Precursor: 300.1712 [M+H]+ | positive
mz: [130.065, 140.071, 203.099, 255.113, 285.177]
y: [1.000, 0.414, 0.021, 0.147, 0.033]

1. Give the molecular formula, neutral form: C17H21N3O2
2. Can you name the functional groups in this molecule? amide, benzene ring, indole
3. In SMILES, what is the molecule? C(=O)(C1CC1C(=O)N(C)Cc1cccc2[nH]ccc12)N(C)C
4. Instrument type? Bruker timsTOF Pro 2
5. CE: 20 eV
6. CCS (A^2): 171.4
